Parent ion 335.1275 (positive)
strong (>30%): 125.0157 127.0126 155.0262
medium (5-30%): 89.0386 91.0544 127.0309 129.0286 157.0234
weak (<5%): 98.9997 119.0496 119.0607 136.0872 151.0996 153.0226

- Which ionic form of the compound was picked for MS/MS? [M+H]+
- Formula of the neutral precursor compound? C16H19ClN4O2
- Molecular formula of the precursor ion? C16H20ClN4O2+
- Major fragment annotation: 155.0262 C8H8ClO+, 127.0309 C7H8Cl+, 125.0157 C7H6Cl+, 91.0544 C7H7+, 89.0386 C7H5+
- Which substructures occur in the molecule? lactam; methoxy; tertiary amine; benzene ring; piperazine; pyrazole; aryl chloride
- Annotated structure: COc1cccc(Cl)c1CN1CCN(c2cnn(C)c2)C(=O)C1
- Instrument: Bruker timsTOF Pro 2
- Collision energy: 40 eV
- CCS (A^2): 179.4
